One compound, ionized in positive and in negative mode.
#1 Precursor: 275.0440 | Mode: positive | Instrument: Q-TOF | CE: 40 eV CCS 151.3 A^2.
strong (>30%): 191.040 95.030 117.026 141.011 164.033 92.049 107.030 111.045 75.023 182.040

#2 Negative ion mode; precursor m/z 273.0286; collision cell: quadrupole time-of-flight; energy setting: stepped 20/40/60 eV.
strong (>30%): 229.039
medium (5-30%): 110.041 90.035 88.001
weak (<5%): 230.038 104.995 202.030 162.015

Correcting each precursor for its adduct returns 274.0367 from 275.0440 as [M+H]+; 274.0359 from 273.0286 as [M-H]-.
Formula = C11H6F4N2O2
Fragments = from the [M+H]+ precursor, 141.011 C5H2FN2O2+, 117.026 C4H3F2N2+, 75.023 C6H3+
Smiles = O=C(O)c1cnn(-c2cccc(F)c2)c1C(F)(F)F
